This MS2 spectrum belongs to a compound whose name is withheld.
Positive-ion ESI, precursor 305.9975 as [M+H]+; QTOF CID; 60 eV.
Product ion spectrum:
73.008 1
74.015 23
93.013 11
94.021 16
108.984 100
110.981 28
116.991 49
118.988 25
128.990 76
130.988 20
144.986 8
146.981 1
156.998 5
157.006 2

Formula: C9H8ClF4NO2S
Smiles: O=S(=O)(NCCC(F)(F)F)c1c(F)cccc1Cl
